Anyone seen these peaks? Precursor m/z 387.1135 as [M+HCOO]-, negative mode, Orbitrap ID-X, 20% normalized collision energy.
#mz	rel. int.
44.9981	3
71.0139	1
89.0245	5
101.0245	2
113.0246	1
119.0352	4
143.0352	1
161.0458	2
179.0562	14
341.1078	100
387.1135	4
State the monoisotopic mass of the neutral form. 342.1162
Molecular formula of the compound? C12H22O11
Peak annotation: 341.1078 C12H21O11-; 179.0562 C6H11O6-; 119.0352 C4H7O4-; 89.0245 C3H5O3-
Biosynthetic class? Carbohydrates; Saccharides; Disaccharides
Translate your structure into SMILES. OCC1OC(OC2OC(CO)C(O)C(O)C2O)C(O)C(O)C1O
Name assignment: trehalose
Has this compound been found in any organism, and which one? Caenorhabditis elegans, Streptomyces coelicolor, Streptomyces albidoflavus and others
